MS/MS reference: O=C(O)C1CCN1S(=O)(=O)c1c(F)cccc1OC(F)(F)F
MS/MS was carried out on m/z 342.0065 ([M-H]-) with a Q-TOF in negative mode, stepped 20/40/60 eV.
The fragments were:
<p m="84.9898" h="45"/> <CF3O-> | <p m="91.0180" h="82"/> <C6H3O-> | <p m="111.0243" h="21"/> | <p m="177.0167" h="71"/> | <p m="240.9782" h="100"/>
